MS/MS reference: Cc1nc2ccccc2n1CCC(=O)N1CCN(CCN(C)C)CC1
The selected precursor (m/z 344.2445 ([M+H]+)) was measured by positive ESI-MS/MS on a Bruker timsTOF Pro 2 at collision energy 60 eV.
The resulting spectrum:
strong (> 30 %): [72.081 / 113.107 / 145.077]
medium (5–30 %): [70.065 / 82.064 / 84.081 / 92.049 / 96.081 / 98.085 / 111.091 / 124.076 / 132.067 / 133.077 / 139.088 / 159.089]
weak (≤ 5 %): [68.050 / 70.028 / 112.101 / 125.107]
